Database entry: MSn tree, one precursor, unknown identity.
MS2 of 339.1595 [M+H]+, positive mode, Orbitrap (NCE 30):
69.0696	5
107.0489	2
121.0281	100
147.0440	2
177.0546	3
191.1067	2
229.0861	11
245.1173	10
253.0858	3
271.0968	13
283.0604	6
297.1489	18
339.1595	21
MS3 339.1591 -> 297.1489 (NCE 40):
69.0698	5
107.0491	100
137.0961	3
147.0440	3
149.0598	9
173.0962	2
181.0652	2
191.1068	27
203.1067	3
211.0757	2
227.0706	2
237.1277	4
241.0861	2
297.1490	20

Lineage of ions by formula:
C21H23O4+ -(C2H2O)-> C19H21O3+
formula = C21H22O4
class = Linear 1,3-diarylpropanoids / Chalcones and dihydrochalcones
smiles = C=CC(C)(C)c1cc(C=CC(=O)c2ccc(OC)cc2)c(O)cc1O
